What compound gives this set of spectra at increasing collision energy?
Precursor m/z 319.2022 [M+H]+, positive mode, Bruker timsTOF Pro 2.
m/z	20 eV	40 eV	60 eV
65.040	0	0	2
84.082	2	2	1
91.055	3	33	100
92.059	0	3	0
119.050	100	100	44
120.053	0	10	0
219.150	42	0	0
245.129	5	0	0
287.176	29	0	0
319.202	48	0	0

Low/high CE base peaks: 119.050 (C8H7O+) / 91.055 (C7H7+).
Fragments: 287.176 C17H23N2O2+; 219.150 C13H19N2O+; 119.050 C8H7O+; 91.055 C7H7+
Formula: C18H26N2O3
Smiles: COC(C)CC(=O)N1CCC(NC(=O)c2ccccc2C)CC1
